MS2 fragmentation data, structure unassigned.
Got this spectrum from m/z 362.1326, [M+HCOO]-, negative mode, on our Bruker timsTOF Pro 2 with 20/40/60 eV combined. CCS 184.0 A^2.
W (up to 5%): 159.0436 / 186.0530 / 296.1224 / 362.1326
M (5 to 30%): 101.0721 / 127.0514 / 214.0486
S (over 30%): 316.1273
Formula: C14H18F3N3O2
Smiles: CC(=O)NCCNC(=O)NCc1ccc(C(F)(F)F)cc1C
